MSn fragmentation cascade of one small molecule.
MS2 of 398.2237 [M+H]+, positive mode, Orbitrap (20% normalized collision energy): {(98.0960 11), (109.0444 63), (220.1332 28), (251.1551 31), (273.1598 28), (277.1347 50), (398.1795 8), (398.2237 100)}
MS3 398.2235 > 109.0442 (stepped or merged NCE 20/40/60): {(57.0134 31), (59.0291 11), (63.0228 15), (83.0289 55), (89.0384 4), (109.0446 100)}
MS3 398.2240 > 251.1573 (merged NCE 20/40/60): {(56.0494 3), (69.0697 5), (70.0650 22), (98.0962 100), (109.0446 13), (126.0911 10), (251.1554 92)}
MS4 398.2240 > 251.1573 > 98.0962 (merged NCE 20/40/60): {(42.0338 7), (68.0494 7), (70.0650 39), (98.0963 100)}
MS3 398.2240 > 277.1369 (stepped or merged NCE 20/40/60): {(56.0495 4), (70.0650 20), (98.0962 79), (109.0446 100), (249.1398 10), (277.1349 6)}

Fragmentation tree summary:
C23H29FN3O2+ -(C16H23N3O2)-> C7H6F+
C23H29FN3O2+ -(C9H9NO)-> C14H20FN2O+ -(C8H8FNO)-> C6H12N+
Which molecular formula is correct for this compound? C23H28FN3O2. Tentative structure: CC1(C(=O)NCc2ccc(F)cc2)CCCN(C(=O)NCCc2ccccc2)C1. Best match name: N3-[(4-FLUOROPHENYL)METHYL]-3-METHYL-N1-(2-PHENYLETHYL)PIPERIDINE-1,3-DICARBOXAMIDE.
